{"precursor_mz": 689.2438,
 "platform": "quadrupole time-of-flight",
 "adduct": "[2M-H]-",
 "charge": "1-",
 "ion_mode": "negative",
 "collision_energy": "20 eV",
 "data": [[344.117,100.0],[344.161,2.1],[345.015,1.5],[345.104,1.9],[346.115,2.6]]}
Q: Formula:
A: C18H20ClN3O2
